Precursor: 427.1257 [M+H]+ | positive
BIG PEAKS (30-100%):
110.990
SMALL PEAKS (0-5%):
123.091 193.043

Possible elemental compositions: C21H22N4O2S2 (0.0 ppm), C19H21F6O2P (+0.2 ppm), C14H24Cl2N6O5 (-0.2 ppm), C10H16F6N8O4 (-3.4 ppm); 129 CHNOPSFCl formulas within 5 ppm. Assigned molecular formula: C21H22N4O2S2. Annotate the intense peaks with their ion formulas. 110.990 C5H3OS+. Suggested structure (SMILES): CCOc1cccc2sc(N(CCn3nc(C)cc3C)C(=O)c3cccs3)nc12. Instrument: Orbitrap ID-X. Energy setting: NCE 60.
